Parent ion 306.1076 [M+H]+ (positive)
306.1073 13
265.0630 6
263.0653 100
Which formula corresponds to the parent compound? C15H16FN3OS. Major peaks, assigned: 263.0653 C13H12FN2OS+. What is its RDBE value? 9. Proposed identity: 7-fluoro-6-{2-[2-(methylamino)ethyl]-1,3-thiazol-4-yl}-1,2,3,4-tetrahydroquinolin-2-one. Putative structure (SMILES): CNCCc1nc(-c2cc3c(cc2F)NC(=O)CC3)cs1. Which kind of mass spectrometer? Bruker timsTOF Pro 2. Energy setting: 20 eV. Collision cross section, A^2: 174.0.
